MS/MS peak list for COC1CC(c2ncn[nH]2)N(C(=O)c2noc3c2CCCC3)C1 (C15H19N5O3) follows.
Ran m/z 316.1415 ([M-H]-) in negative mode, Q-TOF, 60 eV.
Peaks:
[66.0343,13%] [92.0274,3%] [94.0295,4%] [96.0084,4%] [107.0489,3%]
[108.0559,3%] [118.0284,4%] [120.0459,15%] [120.0544,3%] [122.0616,100%]
[135.0696,6%] [161.0456,3%]
Ion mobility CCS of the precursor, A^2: 182.3
